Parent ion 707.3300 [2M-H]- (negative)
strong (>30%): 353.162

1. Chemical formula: C19H22N4O3
2. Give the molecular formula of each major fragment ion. 353.162 C19H21N4O3-
3. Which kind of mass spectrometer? Bruker timsTOF Pro 2
4. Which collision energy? 20 eV
5. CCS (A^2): 261.6
